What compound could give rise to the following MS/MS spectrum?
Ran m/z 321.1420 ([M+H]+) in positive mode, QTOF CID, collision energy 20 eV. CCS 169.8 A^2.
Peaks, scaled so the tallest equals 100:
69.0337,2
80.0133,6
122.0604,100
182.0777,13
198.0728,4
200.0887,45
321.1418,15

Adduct [M+H]+ -> M = 321.1420 - 1.0073 = 320.1347 Da
Elemental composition C17H18F2N2O2 (+3.4 ppm, RDBE 9), picked from 46 formulas within 10 ppm.
Going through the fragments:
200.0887 C10H12F2NO+, loss of C7H7NO
198.0728 C10H10F2NO+, loss of C7H9NO
182.0777 C10H10F2N+, loss of C7H9NO2
122.0604 C7H8NO+, loss of C10H11F2NO
80.0133 C4H2NO+, loss of C13H17F2NO
Which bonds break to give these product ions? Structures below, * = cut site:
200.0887 *N1CC(O)CC1c1cc(F)ccc1F
198.0728 *N1CC(O)CC1c1cc(F)ccc1F
182.0777 *C1CC(c2cc(F)ccc2F)N(*)C1
122.0604 *Cc1cnoc1C1CC1
The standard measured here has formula C17H18F2N2O2 and structure C1C(O)CC(c2cc(F)ccc2F)N1Cc1cnoc1C1CC1.
